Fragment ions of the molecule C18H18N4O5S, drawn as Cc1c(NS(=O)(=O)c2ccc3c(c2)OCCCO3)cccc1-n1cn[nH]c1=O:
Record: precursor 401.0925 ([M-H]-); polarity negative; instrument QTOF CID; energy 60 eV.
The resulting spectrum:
# 30-100%
108.0215,146.0727 [C8H8N3-],149.0611 [C9H9O2-]
# 5-30%
84.0203 [C2H2N3O-],93.0347 [C6H5O-],119.0503 [C8H7O-],121.0301 [C7H5O2-],144.0564 [C8H6N3-],145.0650,172.0524 [C9H6N3O-],183.0122 [C8H7O3S-],213.0226 [C9H9O4S-]
